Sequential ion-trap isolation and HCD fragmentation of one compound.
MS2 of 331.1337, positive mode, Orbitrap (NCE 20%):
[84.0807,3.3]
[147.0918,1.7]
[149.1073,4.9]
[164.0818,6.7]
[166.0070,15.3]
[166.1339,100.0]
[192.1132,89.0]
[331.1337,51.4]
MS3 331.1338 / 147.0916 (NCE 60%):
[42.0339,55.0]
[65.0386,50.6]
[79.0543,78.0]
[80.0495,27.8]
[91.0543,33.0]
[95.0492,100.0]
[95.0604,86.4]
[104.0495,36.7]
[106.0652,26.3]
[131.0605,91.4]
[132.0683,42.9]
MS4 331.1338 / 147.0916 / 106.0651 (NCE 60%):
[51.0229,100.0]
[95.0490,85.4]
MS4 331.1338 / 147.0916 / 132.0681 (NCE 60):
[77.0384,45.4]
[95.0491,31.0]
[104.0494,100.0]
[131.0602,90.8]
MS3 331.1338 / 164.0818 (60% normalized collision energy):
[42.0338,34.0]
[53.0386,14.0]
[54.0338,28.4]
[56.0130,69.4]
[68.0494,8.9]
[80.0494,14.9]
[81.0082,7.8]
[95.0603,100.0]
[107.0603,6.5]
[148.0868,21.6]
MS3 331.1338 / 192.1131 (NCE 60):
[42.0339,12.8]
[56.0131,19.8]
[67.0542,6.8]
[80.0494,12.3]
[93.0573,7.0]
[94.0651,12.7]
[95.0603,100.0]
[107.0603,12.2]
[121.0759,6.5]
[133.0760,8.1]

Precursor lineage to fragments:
C15H19N6OS+, minus C6H8N4OS gives C9H11N2+, minus C2H3N gives C7H8N+
C15H19N6OS+, minus C6H8N4OS gives C9H11N2+, minus CH3 gives C8H8N2+
C15H19N6OS+, minus C7H9N3S gives C8H10N3O+
C15H19N6OS+, minus C5H5N3S gives C10H14N3O+
What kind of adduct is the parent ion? [M+H]+
Which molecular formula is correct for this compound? C15H18N6OS
Structure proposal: Cc1nsc(NC(=O)N2CCC(c3cnn(C)c3)CC2)c1C#N
